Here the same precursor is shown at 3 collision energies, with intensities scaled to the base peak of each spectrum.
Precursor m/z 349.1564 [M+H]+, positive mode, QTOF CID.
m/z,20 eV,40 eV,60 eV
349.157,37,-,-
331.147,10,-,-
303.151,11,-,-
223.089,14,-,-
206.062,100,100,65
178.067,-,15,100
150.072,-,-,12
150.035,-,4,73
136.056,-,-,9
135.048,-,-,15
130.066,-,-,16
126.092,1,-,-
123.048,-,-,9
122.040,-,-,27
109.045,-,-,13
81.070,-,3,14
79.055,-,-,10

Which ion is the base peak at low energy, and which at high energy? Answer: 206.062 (C11H9FNO2+) and 178.067 (C10H9FNO+), respectively.
- Main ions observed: 331.147 C18H20FN2O3+; 303.151 C17H20FN2O2+; 223.089 C11H12FN2O2+; 206.062 C11H9FNO2+; 178.067 C10H9FNO+; 150.072 C9H9FN+; 150.035 C8H5FNO+; 135.048 C8H6FN+
- Predicted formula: C18H21FN2O4
- Structure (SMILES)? Fc1ccc(N2CCCC2=O)cc1C(=O)NC1CCC(C(=O)O)CC1
